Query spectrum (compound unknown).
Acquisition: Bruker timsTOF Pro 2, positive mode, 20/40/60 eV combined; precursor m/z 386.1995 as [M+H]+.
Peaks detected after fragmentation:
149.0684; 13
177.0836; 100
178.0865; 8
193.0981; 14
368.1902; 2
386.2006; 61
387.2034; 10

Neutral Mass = 385.1914
Precursor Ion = C20H25FN5O2+
Fragments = 193.0981 C10H13N2O2+, 177.0836 C10H10FN2+
Formula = C20H24FN5O2
Rdbe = 11
Groups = amide; benzene ring; imidazole; pyrazole; aryl fluoride
Smiles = CC1Cc2c(C(=O)NCCc3nc4c(F)cccc4n3C)nn(C)c2C(C)O1
